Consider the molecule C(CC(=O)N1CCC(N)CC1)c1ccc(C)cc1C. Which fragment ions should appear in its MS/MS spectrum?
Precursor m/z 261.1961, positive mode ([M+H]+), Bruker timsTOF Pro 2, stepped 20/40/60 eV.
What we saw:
261.1973 <68> [C16H25N2O+]
244.1702 <19> [C16H22NO+]
161.0963 <2> [C11H13O+]
133.1019 <11> [C10H13+]
119.0866 <100> [C9H11+]
117.0707 <6> [C9H9+]
115.0549 <3> [C9H7+]
104.0629 <4> [C8H8+]
103.0548 <3> [C8H7+]
101.1080 <21> [C5H13N2+]
91.0553 <18> [C7H7+]
84.0819 <58> [C5H10N+]
77.0400 <3> [C6H5+]
Ion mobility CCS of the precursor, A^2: 161.0
